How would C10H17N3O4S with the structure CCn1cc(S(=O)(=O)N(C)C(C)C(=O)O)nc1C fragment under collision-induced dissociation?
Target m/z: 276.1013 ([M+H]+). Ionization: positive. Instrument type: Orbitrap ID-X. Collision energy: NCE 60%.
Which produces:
42.0337:4[C2H4N+] 54.0336:5[C3H4N+] 56.0492:100[C3H6N+] 58.0649:29[C3H8N+] 59.9900:4 68.0491:12[C4H6N+] 74.0056:3[C2H4NS+] 81.0444:6[C4H5N2+] 109.0757:26[C6H9N2+] 115.0322:4[C4H7N2S+] 129.0478:3[C5H9N2S+] 191.0486:13
